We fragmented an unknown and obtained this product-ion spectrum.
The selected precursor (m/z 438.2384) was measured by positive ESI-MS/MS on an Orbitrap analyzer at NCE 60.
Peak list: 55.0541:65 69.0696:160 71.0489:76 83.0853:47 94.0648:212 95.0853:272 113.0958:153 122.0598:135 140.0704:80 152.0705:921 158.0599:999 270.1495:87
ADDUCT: [M+H]+
NEUTRAL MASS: 437.2315
PRECURSOR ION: C25H32N3O4+
FRAGMENTS: 158.0599 C10H8NO+, 152.0705 C8H10NO2+, 95.0853 C7H11+, 94.0648 C6H8N+, 69.0696 C5H9+
FORMULA: C25H31N3O4
RDBE: 12
GROUPS: amide, methoxy, benzene ring, pyridine, indole
SMILES: COc1cc(C)[nH]c(=O)c1CNC(=O)c1c(C)n(C(C)C2CCOCC2)c2ccccc12
